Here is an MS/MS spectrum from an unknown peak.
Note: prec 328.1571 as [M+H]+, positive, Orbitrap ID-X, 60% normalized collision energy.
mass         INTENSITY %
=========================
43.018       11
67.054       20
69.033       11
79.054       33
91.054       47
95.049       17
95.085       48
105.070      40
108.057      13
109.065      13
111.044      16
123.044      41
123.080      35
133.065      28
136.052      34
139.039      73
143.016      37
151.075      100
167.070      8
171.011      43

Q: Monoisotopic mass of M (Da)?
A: 327.1504
Q: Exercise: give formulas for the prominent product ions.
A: 151.075 C9H11O2+; 133.065 C9H9O+; 123.080 C8H11O+; 105.070 C8H9+; 67.054 C5H7+
Q: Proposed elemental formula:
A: C16H25NO4S
Q: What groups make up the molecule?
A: sulfonamide, benzene ring
Q: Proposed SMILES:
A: c1c(C)c(OCC)cc(S(=O)(=O)NC2CCCC2)c1OCC
